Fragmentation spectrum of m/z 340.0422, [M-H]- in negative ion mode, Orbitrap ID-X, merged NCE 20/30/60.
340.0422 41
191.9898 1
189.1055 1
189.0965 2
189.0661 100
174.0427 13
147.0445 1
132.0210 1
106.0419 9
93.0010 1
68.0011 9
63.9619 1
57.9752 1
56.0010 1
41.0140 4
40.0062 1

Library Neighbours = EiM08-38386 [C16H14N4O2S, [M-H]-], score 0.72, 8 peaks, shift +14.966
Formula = C13H15N3O4S2
Groups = amide; sulfone; methoxy; benzene ring
Smiles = CCS(=O)(=O)c1nnc(NC(=O)Cc2ccc(OC)cc2)s1
